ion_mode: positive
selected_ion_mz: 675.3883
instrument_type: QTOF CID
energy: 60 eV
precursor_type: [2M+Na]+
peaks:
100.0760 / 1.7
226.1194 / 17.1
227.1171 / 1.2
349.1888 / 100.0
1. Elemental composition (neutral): C20H26N2O2
2. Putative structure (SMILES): C1CCC2OC(c3ccccc3)CC2N1C(=O)NCC1=CCCC1
3. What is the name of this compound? rac-(2R,3aR,7aR)-N-[(cyclopent-1-en-1-yl)methyl]-2-phenyl-octahydrofuro[3,2-b]pyridine-4-carboxamide
